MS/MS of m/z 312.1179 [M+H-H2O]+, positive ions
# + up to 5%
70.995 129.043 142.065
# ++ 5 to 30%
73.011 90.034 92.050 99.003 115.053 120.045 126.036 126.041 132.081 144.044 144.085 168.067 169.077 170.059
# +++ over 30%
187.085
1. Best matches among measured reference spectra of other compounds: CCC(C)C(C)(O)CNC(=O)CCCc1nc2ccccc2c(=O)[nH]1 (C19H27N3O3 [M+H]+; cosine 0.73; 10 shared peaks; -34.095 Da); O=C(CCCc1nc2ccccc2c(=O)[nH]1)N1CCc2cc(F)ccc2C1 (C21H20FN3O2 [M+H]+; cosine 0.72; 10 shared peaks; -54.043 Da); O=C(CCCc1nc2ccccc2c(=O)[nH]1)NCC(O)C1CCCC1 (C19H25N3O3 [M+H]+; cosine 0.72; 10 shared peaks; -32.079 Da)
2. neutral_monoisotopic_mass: 329.1198
3. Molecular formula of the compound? C17H19N3O2S
4. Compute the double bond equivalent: 10
5. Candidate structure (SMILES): Cc1cnc(C(C)NC(=O)c2ccccc2N2CCCC2=O)s1
6. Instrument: Bruker timsTOF Pro 2
7. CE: 60 eV
8. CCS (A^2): 168.2
